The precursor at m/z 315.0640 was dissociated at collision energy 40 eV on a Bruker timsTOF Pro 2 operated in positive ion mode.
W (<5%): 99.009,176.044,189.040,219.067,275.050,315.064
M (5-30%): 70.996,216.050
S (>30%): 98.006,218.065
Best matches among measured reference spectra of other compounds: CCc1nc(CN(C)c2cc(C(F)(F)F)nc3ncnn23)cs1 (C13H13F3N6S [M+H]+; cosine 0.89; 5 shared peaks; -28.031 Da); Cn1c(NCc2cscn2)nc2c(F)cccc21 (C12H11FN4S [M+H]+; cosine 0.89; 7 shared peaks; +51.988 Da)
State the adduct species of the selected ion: [M+H]+
Formula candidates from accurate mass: C10H16F2N2O3S2 (-1.0 ppm), C11H9F3N6S (+1.8 ppm), C11H7ClN10 (+7.5 ppm), C8H15F4O6P (+7.9 ppm); 80 CHNOPSFCl formulas within 10 ppm
Determine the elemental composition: C11H9F3N6S
State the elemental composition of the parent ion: C11H10F3N6S+
Give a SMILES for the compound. CN(Cc1cscn1)c1cc(C(F)(F)F)nc2ncnn12
So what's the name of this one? N-methyl-N-[(1,3-thiazol-4-yl)methyl]-5-(trifluoromethyl)-[1,2,4]triazolo[1,5-a]pyrimidin-7-amine
